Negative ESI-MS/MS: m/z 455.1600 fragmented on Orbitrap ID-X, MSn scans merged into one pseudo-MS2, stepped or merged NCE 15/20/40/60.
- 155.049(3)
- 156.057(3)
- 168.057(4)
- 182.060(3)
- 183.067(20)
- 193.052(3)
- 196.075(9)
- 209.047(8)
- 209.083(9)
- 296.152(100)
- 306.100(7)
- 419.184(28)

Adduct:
[M+Cl]-
What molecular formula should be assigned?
C22H24N6O3
Deduce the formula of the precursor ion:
C22H24ClN6O3-
Peak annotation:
419.184 C22H23N6O3-, 306.100 C16H12N5O2-, 296.152 C16H18N5O-, 209.083 C12H9N4-, 209.047 C11H5N4O-, 183.067 C10H7N4-, 168.057 C10H6N3-
Structural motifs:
amide; tertiary amine; benzene ring; morpholine; furan
Structure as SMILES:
Nc1c(C(=O)NCc2ccco2)c2nc3ccccc3nc2n1CCN1CCOCC1
